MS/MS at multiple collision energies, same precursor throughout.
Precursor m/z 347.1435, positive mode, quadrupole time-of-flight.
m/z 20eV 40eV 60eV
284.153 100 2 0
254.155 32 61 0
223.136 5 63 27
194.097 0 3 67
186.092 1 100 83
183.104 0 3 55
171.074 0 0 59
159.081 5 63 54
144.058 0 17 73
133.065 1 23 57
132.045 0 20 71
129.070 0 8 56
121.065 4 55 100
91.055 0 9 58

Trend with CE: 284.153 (C17H20N2O2+) dominant early, 121.065 (C8H9O+) dominant late.
- Precursor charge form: [M+H]+
- Write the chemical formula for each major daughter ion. 284.153 C17H20N2O2+; 159.081 C11H11O+; 144.058 C10H8O+; 133.065 C9H9O+; 129.070 C10H9+; 121.065 C8H9O+; 91.055 C7H7+
- Which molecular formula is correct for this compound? C18H22N2O3S
- Deduced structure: COc1ccc(C2(c3nc(CS(C)=O)no3)CC3(CCC3)C2)cc1
